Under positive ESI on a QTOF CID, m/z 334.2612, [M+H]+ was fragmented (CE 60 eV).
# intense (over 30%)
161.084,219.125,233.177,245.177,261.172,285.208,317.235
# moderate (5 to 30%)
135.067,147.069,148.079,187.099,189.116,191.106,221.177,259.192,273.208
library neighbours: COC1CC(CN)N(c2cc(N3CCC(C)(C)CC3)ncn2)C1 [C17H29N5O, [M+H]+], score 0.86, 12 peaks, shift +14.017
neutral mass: 333.2529
candidate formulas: C17H36ClN3O (-2.3 ppm), C18H31N5O (+3.2 ppm), C18H39NS2 (+4.6 ppm), C17H35NO5 (+7.2 ppm); 7 CHNOPSFCl formulas within 10 ppm
formula: C18H31N5O
fragments: 317.235 C18H29N4O+, 285.208 C17H25N4+, 261.172 C14H21N4O+, 245.177 C14H21N4+, 233.177 C13H21N4+
smiles: CCCC1CCN(c2cc(N3CC(OC)CC3CN)ncn2)CC1
